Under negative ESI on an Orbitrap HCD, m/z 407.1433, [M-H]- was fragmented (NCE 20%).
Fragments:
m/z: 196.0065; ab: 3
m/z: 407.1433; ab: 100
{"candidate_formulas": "C23H24N2O3S (-0.5 ppm), C20H28ClF3OS (+1.0 ppm), C15H32Cl2FN2O3P (-1.4 ppm), C12H27ClF2N6O3S (-4.0 ppm), C17H29ClN2O5S (+4.9 ppm); 82 CHNOPSFCl formulas within 5 ppm", "formula": "C23H24N2O3S", "groups": "sulfone; urea; benzene ring; piperidine", "smiles": "CS(=O)(=O)c1cccc(NC(=O)N2CCC(c3cccc4ccccc34)CC2)c1"}
